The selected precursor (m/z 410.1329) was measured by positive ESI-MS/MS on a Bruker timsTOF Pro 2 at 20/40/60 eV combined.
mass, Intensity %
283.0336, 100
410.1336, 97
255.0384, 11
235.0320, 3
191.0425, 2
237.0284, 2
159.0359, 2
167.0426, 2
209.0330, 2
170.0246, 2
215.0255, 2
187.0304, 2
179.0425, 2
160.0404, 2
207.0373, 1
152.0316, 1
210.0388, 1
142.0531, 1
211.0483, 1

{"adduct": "[M+H]+", "formula": "C19H18F3N3O4", "smiles": "O=C(O)c1cnn(-c2ccc(C(=O)N3CCC4(CCOC4)C3)cc2)c1C(F)(F)F"}
